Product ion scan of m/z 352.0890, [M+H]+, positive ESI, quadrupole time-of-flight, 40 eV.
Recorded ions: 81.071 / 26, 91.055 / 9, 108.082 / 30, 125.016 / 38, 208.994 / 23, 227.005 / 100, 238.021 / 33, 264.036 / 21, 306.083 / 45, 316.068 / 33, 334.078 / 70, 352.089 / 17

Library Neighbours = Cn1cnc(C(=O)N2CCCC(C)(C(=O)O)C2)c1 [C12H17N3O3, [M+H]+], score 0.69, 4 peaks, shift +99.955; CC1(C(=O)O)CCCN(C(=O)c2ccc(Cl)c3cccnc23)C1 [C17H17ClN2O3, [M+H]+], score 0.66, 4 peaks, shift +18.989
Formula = C16H18ClN3O2S
Precursor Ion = C16H19ClN3O2S+
Fragments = 334.078 C16H17ClN3OS+, 306.083 C15H17ClN3S+, 125.016 C5H5N2S+
Groups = carboxylic acid, benzene ring, piperidine, aryl chloride
Smiles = CC1CC(C(=O)O)CN(c2nnc(Cc3ccc(Cl)cc3)s2)C1
